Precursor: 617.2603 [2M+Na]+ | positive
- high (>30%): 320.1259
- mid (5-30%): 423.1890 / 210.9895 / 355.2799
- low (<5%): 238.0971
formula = C18H19NO3
fragments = 320.1259 C18H19NNaO3+
smiles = COc1ccc(CC(=O)N2CCc3ccccc32)cc1OC
instrument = Bruker timsTOF Pro 2
collision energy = stepped 20/40/60 eV
ccs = 285.4
